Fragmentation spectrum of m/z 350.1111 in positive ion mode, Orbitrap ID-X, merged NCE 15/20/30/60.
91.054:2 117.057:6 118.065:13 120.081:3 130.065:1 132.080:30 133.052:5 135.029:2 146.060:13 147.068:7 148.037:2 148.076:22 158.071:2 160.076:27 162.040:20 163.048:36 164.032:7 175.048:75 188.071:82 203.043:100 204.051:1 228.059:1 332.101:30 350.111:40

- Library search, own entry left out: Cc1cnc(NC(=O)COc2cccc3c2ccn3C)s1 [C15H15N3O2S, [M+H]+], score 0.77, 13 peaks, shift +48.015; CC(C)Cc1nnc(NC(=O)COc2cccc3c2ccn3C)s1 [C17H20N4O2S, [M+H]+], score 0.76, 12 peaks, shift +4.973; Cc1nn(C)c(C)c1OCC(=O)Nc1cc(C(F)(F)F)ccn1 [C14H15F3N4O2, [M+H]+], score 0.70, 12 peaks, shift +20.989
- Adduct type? [M+H]+
- Suggest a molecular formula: C17H14F3N3O2
- PRECURSOR_FORMULA: C17H15F3N3O2+
- Known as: EiM08-38356
- Write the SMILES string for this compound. Cn1ccc2c(OCC(=O)Nc3ccc(C(F)(F)F)cn3)cccc21
